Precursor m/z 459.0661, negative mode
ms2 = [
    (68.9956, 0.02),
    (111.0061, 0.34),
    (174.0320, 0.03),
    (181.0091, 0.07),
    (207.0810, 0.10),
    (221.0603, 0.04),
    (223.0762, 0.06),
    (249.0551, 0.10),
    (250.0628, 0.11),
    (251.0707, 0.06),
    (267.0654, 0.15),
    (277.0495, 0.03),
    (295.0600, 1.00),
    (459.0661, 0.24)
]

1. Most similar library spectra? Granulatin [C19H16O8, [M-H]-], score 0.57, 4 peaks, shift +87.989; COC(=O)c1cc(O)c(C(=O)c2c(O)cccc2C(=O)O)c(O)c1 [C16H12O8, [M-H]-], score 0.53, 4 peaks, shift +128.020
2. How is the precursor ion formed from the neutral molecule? [M-H]-
3. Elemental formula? C21H14F6O5
4. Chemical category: Phenylpropanoids and polyketides > Coumarins and derivatives > Hydroxycoumarins
5. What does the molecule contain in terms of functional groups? ester, benzene ring, trifluoromethyl
6. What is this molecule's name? Tecarfarin
7. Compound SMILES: CC(OC(=O)c1ccc(Cc2c(O)c3ccccc3oc2=O)cc1)(C(F)(F)F)C(F)(F)F
8. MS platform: Orbitrap ID-X
9. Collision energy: NCE 45%
